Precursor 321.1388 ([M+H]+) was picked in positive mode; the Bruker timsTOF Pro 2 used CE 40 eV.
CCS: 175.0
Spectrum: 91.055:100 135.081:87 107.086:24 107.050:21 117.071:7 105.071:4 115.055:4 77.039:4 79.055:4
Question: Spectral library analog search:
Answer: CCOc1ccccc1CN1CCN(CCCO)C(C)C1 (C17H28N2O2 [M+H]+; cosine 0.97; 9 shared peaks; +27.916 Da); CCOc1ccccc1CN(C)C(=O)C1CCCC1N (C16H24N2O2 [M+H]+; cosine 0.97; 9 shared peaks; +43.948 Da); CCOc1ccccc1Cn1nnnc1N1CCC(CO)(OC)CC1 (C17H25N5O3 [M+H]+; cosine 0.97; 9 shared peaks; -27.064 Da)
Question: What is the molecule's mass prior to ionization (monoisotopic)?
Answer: 320.1307
Question: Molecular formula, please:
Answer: C15H20N4O2S
Question: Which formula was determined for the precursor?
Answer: C15H21N4O2S+
Question: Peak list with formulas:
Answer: 135.081 C9H11O+; 107.086 C8H11+; 91.055 C7H7+
Question: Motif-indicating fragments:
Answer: 91.055 = benzyl/tropylium, 77.039 = phenyl
Question: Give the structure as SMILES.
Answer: CCOc1ccccc1CN(C)CC(=O)Nc1nnc(C)s1
Question: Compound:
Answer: 2-{[(2-ethoxyphenyl)methyl](methyl)amino}-N-(5-methyl-1,3,4-thiadiazol-2-yl)acetamide
